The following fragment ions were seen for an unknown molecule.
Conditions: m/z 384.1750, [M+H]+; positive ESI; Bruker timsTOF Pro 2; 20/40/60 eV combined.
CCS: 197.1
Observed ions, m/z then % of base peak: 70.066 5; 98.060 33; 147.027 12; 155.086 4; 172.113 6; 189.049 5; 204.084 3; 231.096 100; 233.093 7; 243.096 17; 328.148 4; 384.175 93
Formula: C21H25N3O2S
Rdbe: 11
Groups: amide, benzene ring, pyrrolidine, thiazole
Smiles: O=C(Nc1nc(-c2ccc3c(c2)CCCC3)cs1)C1CCN(C(=O)CC)C1
